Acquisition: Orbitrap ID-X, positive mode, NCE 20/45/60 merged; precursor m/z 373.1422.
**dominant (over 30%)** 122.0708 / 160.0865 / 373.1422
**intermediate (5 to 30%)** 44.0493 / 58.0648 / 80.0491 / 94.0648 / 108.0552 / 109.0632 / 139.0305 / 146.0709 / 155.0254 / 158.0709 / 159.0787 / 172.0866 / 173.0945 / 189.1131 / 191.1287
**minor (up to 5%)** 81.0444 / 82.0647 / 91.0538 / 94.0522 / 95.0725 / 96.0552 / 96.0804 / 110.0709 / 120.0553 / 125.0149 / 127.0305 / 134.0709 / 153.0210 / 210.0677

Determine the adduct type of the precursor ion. [M+H]+
Neutral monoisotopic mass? 372.1353
Formula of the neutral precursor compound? C19H21ClN4O2
Groups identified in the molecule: amide; benzene ring; pyrrolidine; pyrimidine; aryl chloride
In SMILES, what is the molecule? C12CN(C(=O)COc3ccc(Cl)c(C)c3)CC1CN(c1ncccn1)C2
